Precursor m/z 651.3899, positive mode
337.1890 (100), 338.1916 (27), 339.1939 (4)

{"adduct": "[2M+Na]+", "neutral_mass": "314.1994", "formula": "C19H26N2O2", "fragments": "337.1890 C19H26N2NaO2+", "instrument": "Bruker timsTOF Pro 2", "collision_energy": "20/40/60 eV combined", "ccs": "243.1"}
